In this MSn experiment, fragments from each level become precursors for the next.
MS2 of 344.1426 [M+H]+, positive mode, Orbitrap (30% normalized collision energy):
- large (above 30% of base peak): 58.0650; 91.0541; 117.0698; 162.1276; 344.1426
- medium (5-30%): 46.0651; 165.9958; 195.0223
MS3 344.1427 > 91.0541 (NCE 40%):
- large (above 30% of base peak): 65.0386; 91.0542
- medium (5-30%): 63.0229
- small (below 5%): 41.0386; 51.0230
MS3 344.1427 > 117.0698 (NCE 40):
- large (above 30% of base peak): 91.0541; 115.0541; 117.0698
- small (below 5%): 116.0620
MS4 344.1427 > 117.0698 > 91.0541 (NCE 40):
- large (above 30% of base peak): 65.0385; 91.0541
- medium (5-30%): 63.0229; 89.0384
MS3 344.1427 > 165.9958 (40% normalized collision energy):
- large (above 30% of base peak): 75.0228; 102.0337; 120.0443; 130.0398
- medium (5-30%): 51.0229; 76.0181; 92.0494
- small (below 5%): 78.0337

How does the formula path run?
C18H22N3O2S+ -(C11H15N3O2S)-> C7H7+
C18H22N3O2S+ -(C9H13N3O2S)-> C9H9+ -(C2H2)-> C7H7+
C18H22N3O2S+ -(C11H18N2)-> C7H4NO2S+
Formula: C18H21N3O2S
Smiles: CN(C)CC(Cc1ccccc1)NS(=O)(=O)c1ccc(C#N)cc1
